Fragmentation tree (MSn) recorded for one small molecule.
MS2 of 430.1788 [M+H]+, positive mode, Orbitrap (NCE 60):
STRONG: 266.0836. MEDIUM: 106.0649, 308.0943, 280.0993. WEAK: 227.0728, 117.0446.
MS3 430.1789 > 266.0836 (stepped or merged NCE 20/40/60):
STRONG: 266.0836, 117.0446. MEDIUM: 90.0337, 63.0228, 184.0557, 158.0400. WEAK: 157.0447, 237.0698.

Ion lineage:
C23H21FN7O+ -(C9H12N2O)-> C14H9FN5+
Formula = C23H20FN7O
Smiles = O=C(CCc1nnc2c3cc(-c4ccc(F)cc4)nn3ccn12)NCCc1cccnc1
Name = 3-[9-(4-FLUOROPHENYL)PYRAZOLO[1,5-A][1,2,4]TRIAZOLO[3,4-C]PYRAZIN-3-YL]-N-[2-(3-PYRIDINYL)ETHYL]PROPANAMIDE
